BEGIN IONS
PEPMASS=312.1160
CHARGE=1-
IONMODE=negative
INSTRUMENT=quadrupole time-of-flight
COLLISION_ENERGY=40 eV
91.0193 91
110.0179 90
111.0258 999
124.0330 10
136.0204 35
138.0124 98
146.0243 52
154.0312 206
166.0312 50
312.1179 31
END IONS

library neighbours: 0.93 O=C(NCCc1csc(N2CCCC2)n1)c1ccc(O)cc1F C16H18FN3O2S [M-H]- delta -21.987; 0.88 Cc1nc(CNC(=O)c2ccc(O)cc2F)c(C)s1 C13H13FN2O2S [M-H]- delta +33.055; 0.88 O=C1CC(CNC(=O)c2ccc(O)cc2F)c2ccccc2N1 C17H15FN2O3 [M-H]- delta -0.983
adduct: [M-H]-
neutral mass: 313.1227
formula: C17H16FN3O2
fragments: 166.0312 C8H5FNO2-, 154.0312 C7H5FNO2-, 146.0243 C8H4NO2-, 136.0204 C7H3FNO-, 111.0258 C6H4FO-, 91.0193 C6H3O-
smiles: Cc1cccn2cc(CCNC(=O)c3ccc(O)cc3F)nc12
